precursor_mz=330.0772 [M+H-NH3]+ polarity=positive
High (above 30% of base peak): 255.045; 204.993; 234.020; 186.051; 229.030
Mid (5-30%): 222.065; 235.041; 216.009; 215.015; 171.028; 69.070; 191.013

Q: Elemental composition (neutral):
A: C15H17F3N2O2S
Q: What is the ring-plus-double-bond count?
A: 7
Q: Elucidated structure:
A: NC(=O)CNC(=O)c1cc(C(F)(F)F)ccc1SC1CCCC1
Q: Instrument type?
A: Bruker timsTOF Pro 2
Q: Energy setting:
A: 40 eV
Q: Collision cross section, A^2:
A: 178.6
